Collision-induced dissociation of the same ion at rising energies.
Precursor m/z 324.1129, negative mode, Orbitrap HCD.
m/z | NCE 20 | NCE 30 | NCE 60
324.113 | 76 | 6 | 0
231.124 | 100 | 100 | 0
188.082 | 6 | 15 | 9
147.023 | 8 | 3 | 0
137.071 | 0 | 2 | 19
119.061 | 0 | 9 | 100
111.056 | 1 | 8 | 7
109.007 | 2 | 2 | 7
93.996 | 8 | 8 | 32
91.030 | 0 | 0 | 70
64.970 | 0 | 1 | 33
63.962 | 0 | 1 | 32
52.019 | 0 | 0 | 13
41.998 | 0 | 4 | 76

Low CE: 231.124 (C12H15N4O-) most intense. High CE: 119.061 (C7H7N2-) most intense.
Adduct: [M-H]-
Formula: C13H19N5O3S
Smiles: CNS(=O)(=O)N1CCN(C(=O)c2ccnc(C3CC3)n2)CC1
